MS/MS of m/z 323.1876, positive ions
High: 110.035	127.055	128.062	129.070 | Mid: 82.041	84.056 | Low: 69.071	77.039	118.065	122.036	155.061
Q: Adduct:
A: [M+H]+
Q: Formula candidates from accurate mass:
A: C19H22N4O (+3.0 ppm), C11H23F5N4O (+3.5 ppm), C15H27FO6 (+3.6 ppm), C15H28ClFN2O2 (-6.2 ppm), C18H26O5 (+7.1 ppm); 24 CHNOPSFCl formulas within 10 ppm
Q: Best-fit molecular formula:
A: C19H22N4O
Q: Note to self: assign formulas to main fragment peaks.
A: 129.070 C10H9+; 128.062 C10H8+; 127.055 C10H7+; 110.035 C4H4N3O+; 82.041 C3H4N3+
Q: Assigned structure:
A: CC(C1CC1)n1cc(NC(=O)N2C3CCC2c2ccccc23)cn1
Q: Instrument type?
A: Bruker timsTOF Pro 2
Q: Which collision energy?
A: 60 eV
Q: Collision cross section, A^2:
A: 188.5
